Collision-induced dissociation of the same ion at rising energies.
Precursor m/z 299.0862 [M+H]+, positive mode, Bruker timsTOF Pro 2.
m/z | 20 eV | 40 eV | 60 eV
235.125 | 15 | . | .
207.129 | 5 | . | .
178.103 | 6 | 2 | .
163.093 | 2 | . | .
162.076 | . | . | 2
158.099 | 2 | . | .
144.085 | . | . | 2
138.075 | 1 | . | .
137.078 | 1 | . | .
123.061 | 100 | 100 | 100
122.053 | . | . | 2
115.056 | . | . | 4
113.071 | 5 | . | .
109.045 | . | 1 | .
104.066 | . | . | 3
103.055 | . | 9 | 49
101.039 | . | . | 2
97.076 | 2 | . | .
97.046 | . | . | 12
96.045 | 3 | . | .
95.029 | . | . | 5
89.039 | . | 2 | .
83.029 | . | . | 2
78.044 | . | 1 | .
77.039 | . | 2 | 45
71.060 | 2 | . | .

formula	C13H15FN2O3S
smiles	Cc1ccc(CS(=O)(=O)Nc2onc(C)c2C)c(F)c1
